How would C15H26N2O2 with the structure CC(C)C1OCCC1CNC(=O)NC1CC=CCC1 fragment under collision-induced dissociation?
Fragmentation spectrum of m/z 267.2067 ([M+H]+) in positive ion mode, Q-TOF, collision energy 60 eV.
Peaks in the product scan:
65.0391,7 (C5H5+)
67.0546,51 (C5H7+)
70.0662,6 (C4H8N+)
71.0514,2
77.0391,23 (C6H5+)
79.0545,100 (C6H7+)
81.0704,88 (C6H9+)
83.0861,10 (C6H11+)
91.0544,9 (C7H7+)
107.0857,5 (C8H11+)
109.1024,9 (C8H13+)
